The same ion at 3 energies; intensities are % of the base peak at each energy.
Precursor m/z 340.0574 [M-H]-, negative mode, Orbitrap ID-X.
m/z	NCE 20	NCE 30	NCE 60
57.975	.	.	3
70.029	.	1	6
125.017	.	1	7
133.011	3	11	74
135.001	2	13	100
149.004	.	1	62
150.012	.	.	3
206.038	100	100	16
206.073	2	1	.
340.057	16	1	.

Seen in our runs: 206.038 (C9H8N3OS-) tops the low-energy scan, 135.001 (C6H3N2S-) tops the high-energy scan.
Formula:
C17H15N3OS2
Which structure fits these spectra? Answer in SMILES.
CC(O)(CNc1nc2cnccc2s1)c1cc2ccccc2s1
